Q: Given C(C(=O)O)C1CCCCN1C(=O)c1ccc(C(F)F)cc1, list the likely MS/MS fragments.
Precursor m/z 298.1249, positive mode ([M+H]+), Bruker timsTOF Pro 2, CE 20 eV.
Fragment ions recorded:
84.080 23 C5H10N+
155.031 50 C8H5F2O+
238.104 100 C13H14F2NO+
280.115 31 C15H16F2NO2+
298.125 24 C15H18F2NO3+
Collision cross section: 165.6
